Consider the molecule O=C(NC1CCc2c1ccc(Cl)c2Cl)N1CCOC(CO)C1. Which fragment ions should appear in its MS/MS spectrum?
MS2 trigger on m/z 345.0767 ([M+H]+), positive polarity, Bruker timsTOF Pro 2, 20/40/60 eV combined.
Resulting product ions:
# > 30 %
115.0547 [C9H7+] 118.0868 [C5H12NO2+] 150.0237 [C9H7Cl+] 184.9927 [C9H7Cl2+]
# 5–30 %
74.0602 [C3H8NO+] 100.0760 [C5H10NO+] 144.0660 [C6H10NO3+] 149.0159 [C9H6Cl+] 151.0184 161.0928 [C6H13N2O3+] 345.0774 [C15H19Cl2N2O3+]
# ≤ 5 %
88.0758 [C4H10NO+] 143.0820 [C6H11N2O2+]
CCS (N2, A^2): 179.8
